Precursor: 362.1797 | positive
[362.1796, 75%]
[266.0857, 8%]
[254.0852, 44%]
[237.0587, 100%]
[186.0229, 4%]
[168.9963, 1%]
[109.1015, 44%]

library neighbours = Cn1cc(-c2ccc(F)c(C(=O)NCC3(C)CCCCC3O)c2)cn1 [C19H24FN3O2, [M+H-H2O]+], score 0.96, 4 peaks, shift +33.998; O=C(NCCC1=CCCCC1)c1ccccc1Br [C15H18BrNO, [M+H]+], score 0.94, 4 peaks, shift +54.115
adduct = [M+H]+
candidate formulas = C20H25ClFN3 (+0.9 ppm), C18H21F2N5O (+2.8 ppm), C20H27NO3S (+3.5 ppm), C15H28ClN5OS (+5.9 ppm), C9H25ClFN9O3 (-7.9 ppm); 52 CHNOPSFCl formulas within 10 ppm
formula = C20H27NO3S
precursor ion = C20H28NO3S+
smiles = O=C(NCC1(C2CC2)CCC1)c1ccc(S(=O)(=O)C2CCCC2)cc1
instrument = Bruker timsTOF Pro 2
collision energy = 20 eV
ccs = 196.5
